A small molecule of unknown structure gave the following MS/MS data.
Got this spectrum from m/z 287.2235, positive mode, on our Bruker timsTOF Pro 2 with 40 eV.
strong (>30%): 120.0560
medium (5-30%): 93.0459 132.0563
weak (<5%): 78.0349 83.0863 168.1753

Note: [M+H]+ assumed; M = 287.2235 - 1.0073 = 286.2162 Da.
At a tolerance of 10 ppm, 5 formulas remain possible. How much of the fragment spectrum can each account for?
C17H26N4 +1.7 ppm, 100%
C14H27FN4O -2.3 ppm, 11%
C16H31ClN2 -4.7 ppm, 93%
C16H30O4 +6.3 ppm, 2%
Chosen: C17H26N4. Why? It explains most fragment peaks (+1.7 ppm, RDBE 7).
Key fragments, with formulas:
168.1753 C11H22N+, loss of C6H5N3
132.0563 C7H6N3+, loss of C10H21N
120.0560 C6H6N3+, loss of C11H21N
Hence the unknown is c1ccc2nnc(CNC3CCC(C(C)(C)C)CC3)n2c1, corresponding to C17H26N4.
